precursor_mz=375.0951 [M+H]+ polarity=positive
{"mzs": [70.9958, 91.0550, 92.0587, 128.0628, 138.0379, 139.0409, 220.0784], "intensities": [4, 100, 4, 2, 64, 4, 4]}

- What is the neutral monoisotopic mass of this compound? 374.0871
- Formulas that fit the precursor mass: C17H18N4O2S2 (+1.9 ppm), C19H19ClN2O2S (+6.0 ppm), C15H17F3N4S2 (+8.4 ppm); 154 CHNOPSFCl formulas within 10 ppm
- What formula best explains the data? C17H18N4O2S2
- Assign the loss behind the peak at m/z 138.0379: C10H11N3O2S
- Which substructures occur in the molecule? sulfone; benzene ring; thiazole
- Structure, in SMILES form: Cc1nnc(S(=O)(=O)Cc2csc(C3CC3)n2)n1Cc1ccccc1
- Name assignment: 4-benzyl-3-[(2-cyclopropyl-1,3-thiazol-4-yl)methanesulfonyl]-5-methyl-4H-1,2,4-triazole
- Instrument: Bruker timsTOF Pro 2
- CE: 40 eV
- CCS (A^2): 183.9
